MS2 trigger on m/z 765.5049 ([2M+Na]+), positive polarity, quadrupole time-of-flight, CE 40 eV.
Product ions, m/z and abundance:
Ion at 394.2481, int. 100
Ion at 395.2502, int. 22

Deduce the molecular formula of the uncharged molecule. C22H33N3O2.
